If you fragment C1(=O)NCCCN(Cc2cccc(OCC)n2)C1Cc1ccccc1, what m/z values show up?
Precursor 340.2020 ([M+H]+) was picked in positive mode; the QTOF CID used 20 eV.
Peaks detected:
179.1187 : 999 = C10H15N2O+; 312.2078 : 764 = C19H26N3O+; 165.1029 : 443 = C9H13N2O+; 340.2027 : 371 = C20H26N3O2+; 153.1028 : 265 = C8H13N2O+; 269.1656 : 218 = C17H21N2O+; 160.1128 : 203 = C11H14N+; 134.0969 : 72 = C9H12N+; 148.1129 : 31 = C10H14N+; 151.0871 : 21 = C8H11N2O+
Collision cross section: 177.2
